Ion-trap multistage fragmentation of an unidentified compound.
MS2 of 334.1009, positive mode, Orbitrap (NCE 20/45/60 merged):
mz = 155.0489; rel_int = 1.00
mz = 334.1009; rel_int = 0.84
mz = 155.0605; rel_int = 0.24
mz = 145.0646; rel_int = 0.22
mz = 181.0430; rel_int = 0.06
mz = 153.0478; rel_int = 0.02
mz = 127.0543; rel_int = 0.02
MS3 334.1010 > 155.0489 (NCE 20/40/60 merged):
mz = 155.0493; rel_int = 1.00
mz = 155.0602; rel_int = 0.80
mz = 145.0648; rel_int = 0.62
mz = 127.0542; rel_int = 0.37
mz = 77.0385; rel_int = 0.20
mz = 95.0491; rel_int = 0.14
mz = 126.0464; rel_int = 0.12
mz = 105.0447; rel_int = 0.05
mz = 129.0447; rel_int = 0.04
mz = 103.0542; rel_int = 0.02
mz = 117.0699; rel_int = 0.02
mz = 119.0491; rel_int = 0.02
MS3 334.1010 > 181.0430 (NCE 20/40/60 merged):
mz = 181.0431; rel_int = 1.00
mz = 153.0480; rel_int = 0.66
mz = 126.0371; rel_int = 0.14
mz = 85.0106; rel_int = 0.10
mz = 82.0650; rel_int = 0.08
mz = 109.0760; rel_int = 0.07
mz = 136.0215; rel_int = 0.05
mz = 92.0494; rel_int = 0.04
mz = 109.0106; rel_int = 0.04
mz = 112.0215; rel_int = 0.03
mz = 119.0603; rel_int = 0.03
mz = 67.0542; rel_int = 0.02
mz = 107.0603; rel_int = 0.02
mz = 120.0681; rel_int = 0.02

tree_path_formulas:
C19H16N3OS+ -(C8H9N3S)-> C11H7O+
adduct: [M+H]+
formula: C19H15N3OS
smiles: Cc1cc(C)c2sc(NC(=O)c3ccc4ccccc4c3)nc2n1
